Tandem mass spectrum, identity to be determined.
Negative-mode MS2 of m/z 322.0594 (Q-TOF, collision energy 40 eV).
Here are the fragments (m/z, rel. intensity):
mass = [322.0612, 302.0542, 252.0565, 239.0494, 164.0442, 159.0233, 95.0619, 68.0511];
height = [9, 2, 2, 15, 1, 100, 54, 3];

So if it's [M-H]-, the molecule itself is 322.0594 + 1.0073 = 323.0667 Da.
Of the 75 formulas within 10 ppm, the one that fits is C10H12F3N5O2S (+0.9 ppm, RDBE 6).
Going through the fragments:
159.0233 C5H7N2O2S-, loss of C5H4F3N3
95.0619 C5H7N2-, loss of C5H4F3N3O2S
Spectrum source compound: c1(S(=O)(=O)Nc2cnn(CC(F)(F)F)c2)c(C)cnn1C, C10H12F3N5O2S.
